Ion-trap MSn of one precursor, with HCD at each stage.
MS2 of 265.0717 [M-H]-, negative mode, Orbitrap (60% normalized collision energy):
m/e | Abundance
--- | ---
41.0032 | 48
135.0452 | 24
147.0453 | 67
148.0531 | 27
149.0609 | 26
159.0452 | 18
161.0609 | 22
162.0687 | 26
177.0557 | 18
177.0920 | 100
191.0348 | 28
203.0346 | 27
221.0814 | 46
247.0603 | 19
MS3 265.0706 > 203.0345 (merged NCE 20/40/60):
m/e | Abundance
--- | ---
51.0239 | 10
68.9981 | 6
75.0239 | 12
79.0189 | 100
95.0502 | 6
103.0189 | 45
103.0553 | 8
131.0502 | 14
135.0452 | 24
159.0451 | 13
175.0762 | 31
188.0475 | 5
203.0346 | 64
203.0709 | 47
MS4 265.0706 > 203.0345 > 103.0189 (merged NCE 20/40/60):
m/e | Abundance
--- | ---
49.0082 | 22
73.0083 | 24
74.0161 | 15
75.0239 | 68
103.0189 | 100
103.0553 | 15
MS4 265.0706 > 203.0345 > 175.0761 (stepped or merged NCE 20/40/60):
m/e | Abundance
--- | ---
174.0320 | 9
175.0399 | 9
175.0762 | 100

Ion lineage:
C13H13O6- -(C2H6O2)-> C11H7O4- -(C4H4O3)-> C7H3O-
1. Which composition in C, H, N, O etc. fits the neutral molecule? C13H14O6
2. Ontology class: Benzene and substituted derivatives / Benzoic acids and derivatives
3. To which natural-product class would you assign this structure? Shikimates and Phenylpropanoids / Coumarins
4. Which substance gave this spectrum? Dihydrocitrinone
5. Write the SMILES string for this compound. Cc1c(O)c(C(=O)O)c(O)c2c1C(C)C(C)OC2=O
